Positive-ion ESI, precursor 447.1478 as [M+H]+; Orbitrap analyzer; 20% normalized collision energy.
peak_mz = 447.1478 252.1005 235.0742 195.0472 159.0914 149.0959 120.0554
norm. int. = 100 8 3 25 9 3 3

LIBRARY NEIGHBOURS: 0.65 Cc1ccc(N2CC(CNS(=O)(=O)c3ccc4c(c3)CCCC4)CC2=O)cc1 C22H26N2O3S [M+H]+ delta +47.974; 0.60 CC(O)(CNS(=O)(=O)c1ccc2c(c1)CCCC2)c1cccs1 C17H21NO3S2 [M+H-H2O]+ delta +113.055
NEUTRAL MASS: 446.1413
FORMULA: C24H22N4O3S
FRAGMENTS: 195.0472 C10H11O2S+, 120.0554 C6H6N3+
SMILES: O=S(=O)(Nc1ccccc1Cc1nc(-c2cccnc2)no1)c1ccc2c(c1)CCCC2
